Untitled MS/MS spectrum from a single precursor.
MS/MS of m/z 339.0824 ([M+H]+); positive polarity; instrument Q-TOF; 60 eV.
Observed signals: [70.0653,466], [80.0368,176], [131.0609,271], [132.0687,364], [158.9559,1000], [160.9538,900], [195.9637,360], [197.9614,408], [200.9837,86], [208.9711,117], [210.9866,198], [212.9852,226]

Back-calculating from [M+H]+, 339.0824 - 1.0073 yields a neutral mass of 338.0751 Da.
Allowing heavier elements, C14H19BrN4O fits at +2.7 ppm (RDBE 7).
Can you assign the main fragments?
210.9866 C8H8BrN2+, loss of C6H12N2O
195.9637 C7H5BrN2+, loss of C7H15N2O
158.9559 C4H4BrN2+, loss of C10H16N2O
132.0687 C8H8N2+, loss of C6H12BrN2O
131.0609 C8H7N2+, loss of C6H13BrN2O
80.0368 C4H4N2+, loss of C10H16BrN2O
70.0653 C4H8N+, loss of C10H12BrN3O; pyrrolinium (proline/pyrrolidine immonium)
Each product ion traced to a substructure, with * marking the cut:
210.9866 *CCCC(*)c1ncc(Br)cn1
195.9637 *CCC(*)c1ncc(Br)cn1
158.9559 *c1ncc(Br)cn1
80.0368 *c1cnc(*)nc1
Pretty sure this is 2-(5-bromopyrimidin-2-yl)-N-[(1S)-1-cyclopropylethyl]pyrrolidine-1-carboxamide, C14H19BrN4O, SMILES C1CC(c2ncc(Br)cn2)N(C(=O)NC(C)C2CC2)C1.
